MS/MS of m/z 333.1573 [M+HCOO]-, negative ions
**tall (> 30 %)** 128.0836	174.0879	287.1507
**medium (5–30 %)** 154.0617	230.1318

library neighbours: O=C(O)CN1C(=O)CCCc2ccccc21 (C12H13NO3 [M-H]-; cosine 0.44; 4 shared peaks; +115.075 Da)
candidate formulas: C7H22ClFN8O (+0.6 ppm), C15H20N4O2 (+1.6 ppm), C15H28OS2 (+3.3 ppm), C8H17FN10O (+7.0 ppm); 14 CHNOPSFCl formulas within 10 ppm
formula: C15H20N4O2
precursor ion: C16H21N4O4-
fragments: 287.1507 C15H19N4O2-, 154.0617 C6H8N3O2-, 128.0836 C5H10N3O-
instrument: Bruker timsTOF Pro 2
collision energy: 20 eV
ccs: 184.7
